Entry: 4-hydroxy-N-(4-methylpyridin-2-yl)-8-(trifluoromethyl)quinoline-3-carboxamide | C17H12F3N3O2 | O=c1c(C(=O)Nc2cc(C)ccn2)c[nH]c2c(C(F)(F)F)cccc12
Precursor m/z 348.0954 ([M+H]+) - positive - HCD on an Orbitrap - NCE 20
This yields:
mz,intensity,formula
109.0758,32,C6H9N2+
240.0270,3,C11H5F3NO2+
258.0373,5,
348.0952,100,C17H13F3N3O2+
